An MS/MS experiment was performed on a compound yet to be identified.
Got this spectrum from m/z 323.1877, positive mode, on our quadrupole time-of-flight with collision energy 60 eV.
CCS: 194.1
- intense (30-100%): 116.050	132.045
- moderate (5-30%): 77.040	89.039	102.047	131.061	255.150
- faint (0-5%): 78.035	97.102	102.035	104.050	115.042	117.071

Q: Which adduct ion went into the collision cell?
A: [M+H-H2O]+
Q: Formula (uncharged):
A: C19H24N4O2
Q: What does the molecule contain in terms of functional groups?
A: amide, pyridine, pyrrolidine, pyrazole
Q: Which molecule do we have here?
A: 2-{[1-(5-cyclopropyl-1-ethyl-1H-pyrazole-3-carbonyl)pyrrolidin-3-yl]oxy}-5-methylpyridine
Q: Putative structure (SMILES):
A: C(=O)(c1cc(C2CC2)n(CC)n1)N1CCC(Oc2ccc(C)cn2)C1
